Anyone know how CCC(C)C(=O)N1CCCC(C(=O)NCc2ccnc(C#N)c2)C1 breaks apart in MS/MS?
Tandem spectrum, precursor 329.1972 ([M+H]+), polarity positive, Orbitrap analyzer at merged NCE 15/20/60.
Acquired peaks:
* 41.0384, int 4 <C3H5+>
* 56.0492, int 8 <C3H6N+>
* 57.0697, int 36 <C4H9+>
* 84.0804, int 56 <C5H10N+>
* 112.0753, int 7 <C6H10NO+>
* 117.0443, int 10 <C7H5N2+>
* 196.1332, int 5 <C11H18NO2+>
* 216.1129, int 3 <C12H14N3O+>
* 245.1397, int 100 <C13H17N4O+>
* 329.1973, int 51 <C18H25N4O2+>
